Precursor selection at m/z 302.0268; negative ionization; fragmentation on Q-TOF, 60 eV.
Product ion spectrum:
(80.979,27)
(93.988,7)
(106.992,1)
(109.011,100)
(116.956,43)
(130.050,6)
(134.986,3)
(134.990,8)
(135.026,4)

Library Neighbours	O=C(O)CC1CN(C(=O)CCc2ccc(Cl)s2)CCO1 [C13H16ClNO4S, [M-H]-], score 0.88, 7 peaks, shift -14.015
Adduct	[M-H]-
Candidate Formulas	C11H12ClFN3O2P (+0.4 ppm), C15H7F2NO4 (-0.8 ppm), C12H14ClNO4S (+2.9 ppm), C18H9NO2S (-4.4 ppm), C12H8F3NO5 (-4.6 ppm); 61 CHNOPSFCl formulas within 10 ppm
Formula	C12H14ClNO4S
Fragments	134.990 C7H3OS-, 130.050 C5H8NO3-, 116.956 C4H2ClS-, 109.011 C6H5S-, 93.988 C5H2S-, 80.979 C4HS-
Smiles	O=C(O)C1COCCN1C(=O)CCc1ccc(Cl)s1
